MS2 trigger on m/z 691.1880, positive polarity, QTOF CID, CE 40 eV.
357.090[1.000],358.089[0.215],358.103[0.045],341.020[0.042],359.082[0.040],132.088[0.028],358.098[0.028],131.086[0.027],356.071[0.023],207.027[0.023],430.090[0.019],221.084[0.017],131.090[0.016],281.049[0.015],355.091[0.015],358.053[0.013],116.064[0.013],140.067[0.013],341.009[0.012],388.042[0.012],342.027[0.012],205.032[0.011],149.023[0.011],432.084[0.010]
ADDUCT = [2M+Na]+
NEUTRAL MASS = 334.0987
FORMULA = C16H18N2O4S
PRECURSOR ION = C32H36N4NaO8S2+
SMILES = CNS(=O)(=O)c1cc(C(=O)NC2CCc3c(C)cccc32)co1
